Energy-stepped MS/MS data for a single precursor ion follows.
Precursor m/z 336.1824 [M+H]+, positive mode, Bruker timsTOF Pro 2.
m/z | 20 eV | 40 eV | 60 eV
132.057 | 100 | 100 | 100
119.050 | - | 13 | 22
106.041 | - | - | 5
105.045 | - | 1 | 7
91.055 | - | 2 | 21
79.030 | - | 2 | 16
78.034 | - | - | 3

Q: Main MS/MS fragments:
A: 132.057 C7H6N3+; 119.050 C8H7O+; 91.055 C7H7+
Q: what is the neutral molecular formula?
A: C19H21N5O
Q: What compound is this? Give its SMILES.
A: Cc1ccc(C(=O)N2CCN(Cc3cnc4cnccn34)CC2)cc1
